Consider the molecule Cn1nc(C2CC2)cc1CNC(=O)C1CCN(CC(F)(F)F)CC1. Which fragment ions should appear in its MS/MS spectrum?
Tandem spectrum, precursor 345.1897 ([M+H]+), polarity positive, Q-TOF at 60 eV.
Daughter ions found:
S (>30%): m/z 94.066	135.092
M (5-30%): m/z 77.039 [C6H5+]	80.049 [C5H6N+]	91.055	93.058	95.063	106.065 [C7H8N+]	107.073	108.081	110.021 [C3H3F3N+]	119.061 [C7H7N2+]	120.068 [C7H8N2+]	138.053 [C5H7F3N+]	166.085 [C7H11F3N+]	176.069 [C8H9F3N+]
